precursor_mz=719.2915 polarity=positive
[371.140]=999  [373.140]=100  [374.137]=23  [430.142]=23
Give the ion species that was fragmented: [2M+Na]+
Formula: C18H24N2O3S
What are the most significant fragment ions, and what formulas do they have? 371.140 C18H24N2NaO3S+
Instrument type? Bruker timsTOF Pro 2
CE: 20/40/60 eV combined
CCS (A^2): 258.7
